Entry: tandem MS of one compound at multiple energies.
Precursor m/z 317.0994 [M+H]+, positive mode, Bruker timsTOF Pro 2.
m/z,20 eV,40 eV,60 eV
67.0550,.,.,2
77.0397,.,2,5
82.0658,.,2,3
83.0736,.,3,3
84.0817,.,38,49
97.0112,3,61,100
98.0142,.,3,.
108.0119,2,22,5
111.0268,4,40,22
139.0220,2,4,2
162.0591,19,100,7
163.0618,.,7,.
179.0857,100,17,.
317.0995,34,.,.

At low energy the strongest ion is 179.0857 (C6H15N2O2S+), but at high energy 97.0112 (C5H5S+) outgrows it.
FRAGMENTS	179.0857 C6H15N2O2S+; 162.0591 C6H12NO2S+; 111.0268 C6H7S+; 108.0119 C2H6NO2S+; 97.0112 C5H5S+; 84.0817 C5H10N+
FORMULA	C13H20N2O3S2
SMILES	CS(=O)(=O)N1CCCC1CNC(=O)CCc1ccsc1
NAME	N-{[(2R)-1-methanesulfonylpyrrolidin-2-yl]methyl}-3-(thiophen-3-yl)propanamide
